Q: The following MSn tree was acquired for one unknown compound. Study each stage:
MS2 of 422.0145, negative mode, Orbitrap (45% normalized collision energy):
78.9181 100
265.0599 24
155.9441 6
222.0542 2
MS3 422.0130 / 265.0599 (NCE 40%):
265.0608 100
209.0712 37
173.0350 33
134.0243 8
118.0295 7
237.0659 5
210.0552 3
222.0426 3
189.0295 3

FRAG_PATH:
C20H13BrN3O3-, minus C5H4BrN gives C15H9N2O3-
1. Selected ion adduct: [M-H]-
2. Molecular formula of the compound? C20H14BrN3O3
3. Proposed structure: Cc1cc(NC(=O)c2cncc(Br)c2)cc(-c2nc3ccccc3o2)c1O
